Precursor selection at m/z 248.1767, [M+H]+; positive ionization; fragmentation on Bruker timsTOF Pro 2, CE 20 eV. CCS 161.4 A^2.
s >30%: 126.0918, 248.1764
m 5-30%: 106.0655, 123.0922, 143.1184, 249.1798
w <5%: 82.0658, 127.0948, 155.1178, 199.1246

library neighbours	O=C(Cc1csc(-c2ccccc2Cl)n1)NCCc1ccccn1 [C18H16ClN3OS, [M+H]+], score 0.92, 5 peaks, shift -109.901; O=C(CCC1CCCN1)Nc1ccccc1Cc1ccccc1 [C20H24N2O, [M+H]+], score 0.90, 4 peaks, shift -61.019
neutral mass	247.1685
formula	C14H21N3O
fragments	143.1184 C7H15N2O+, 126.0918 C7H12NO+, 106.0655 C7H8N+
groups	amide, tertiary amine, pyridine, pyrrolidine
smiles	CN1CCC(CC(=O)NCCc2ccccn2)C1
